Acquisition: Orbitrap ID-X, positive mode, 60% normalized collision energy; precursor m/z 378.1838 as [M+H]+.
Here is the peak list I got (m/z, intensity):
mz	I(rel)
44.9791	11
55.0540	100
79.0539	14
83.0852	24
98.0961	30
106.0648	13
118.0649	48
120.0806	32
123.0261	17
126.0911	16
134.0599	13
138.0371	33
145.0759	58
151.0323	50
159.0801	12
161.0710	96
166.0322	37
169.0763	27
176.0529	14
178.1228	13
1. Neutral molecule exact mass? 377.1773
2. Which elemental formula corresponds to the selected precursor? C19H28N3O3S+
3. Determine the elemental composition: C19H27N3O3S
4. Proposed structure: CCCCN1N=C(C(=O)N2CCCCCC2)S(=O)(=O)c2ccc(C)cc21
5. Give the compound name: 1-AZEPANYL(1-BUTYL-7-METHYL-4,4-DIOXIDO-1H-4,1,2-BENZOTHIADIAZIN-3-YL)METHANONE
